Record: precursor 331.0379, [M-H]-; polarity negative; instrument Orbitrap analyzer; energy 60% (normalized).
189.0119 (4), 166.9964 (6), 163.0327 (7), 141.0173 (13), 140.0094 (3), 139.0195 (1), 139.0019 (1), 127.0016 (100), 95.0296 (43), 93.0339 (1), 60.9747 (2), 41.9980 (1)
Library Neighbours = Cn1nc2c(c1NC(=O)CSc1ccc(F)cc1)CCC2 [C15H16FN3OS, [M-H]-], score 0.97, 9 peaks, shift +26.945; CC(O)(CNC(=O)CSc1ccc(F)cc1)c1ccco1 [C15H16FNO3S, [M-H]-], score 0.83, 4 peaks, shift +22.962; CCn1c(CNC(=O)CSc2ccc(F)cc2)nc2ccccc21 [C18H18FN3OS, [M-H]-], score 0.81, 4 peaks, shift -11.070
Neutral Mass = 332.0453
Candidate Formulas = C16H13FN2OS2 (-0.5 ppm), C9H15Cl2FN4O4 (-0.8 ppm), C16H5FN6O2 (-1.9 ppm), C9H17ClN2O7S (+2.0 ppm); 56 CHNOPSFCl formulas within 5 ppm
Formula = C16H13FN2OS2
Groups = amide; thioether; benzene ring; thiazole; aryl fluoride
Smiles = Cc1nc2cc(NC(=O)CSc3ccc(F)cc3)ccc2s1
